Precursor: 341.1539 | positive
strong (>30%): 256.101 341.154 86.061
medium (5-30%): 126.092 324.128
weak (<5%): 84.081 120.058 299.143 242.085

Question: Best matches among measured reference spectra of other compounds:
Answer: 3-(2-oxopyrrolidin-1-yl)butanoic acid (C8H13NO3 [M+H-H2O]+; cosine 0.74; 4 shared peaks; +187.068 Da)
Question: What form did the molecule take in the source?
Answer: [M+H]+
Question: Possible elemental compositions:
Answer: C16H24N2O4S (+2.8 ppm), C9H19ClF2N10 (+4.6 ppm), C16H25ClN4S (-6.5 ppm), C18H25ClO4 (+7.3 ppm); 61 CHNOPSFCl formulas within 10 ppm
Question: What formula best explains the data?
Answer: C16H24N2O4S
Question: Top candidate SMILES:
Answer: CS(=O)(=O)c1cccc(OCCN2CCNC(=O)CC2(C)C)c1
Question: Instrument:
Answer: Bruker timsTOF Pro 2
Question: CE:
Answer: 20/40/60 eV combined
Question: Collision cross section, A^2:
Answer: 166.6
